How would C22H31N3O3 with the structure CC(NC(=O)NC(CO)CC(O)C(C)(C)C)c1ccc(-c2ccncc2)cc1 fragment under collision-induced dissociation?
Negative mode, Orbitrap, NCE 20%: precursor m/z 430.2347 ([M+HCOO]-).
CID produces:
Strong:
384.229 [C22H30N3O3-]
Medium:
44.998 186.113 [C9H16NO3-] 160.134 [C8H18NO2-] 223.087 [C14H11N2O-]
